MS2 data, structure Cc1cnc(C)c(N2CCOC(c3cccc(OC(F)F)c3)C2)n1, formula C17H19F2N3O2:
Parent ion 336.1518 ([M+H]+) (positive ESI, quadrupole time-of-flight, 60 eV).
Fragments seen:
DOMINANT [>30%] at m/z 109.0764 [C6H9N2+]; 182.0843; 134.0718 [C7H8N3+]; 168.0701; 148.0872.
INTERMEDIATE [5-30%] at m/z 181.0785; 108.0686 [C6H8N2+]; 123.0873.
